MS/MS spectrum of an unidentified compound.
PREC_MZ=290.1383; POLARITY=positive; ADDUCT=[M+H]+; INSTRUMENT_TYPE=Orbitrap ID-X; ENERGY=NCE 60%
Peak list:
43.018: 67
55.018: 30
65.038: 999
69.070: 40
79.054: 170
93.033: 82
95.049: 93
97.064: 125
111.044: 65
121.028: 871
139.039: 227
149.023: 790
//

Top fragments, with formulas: 149.023 C8H5O3+; 121.028 C7H5O2+; 65.038 C5H5+. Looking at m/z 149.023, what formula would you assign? C8H5O3+. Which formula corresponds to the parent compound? C16H19NO4. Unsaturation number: 8. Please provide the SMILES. c1(C(=O)NC2CC23CC(OCC)C3)cccc(C(=O)O)c1.
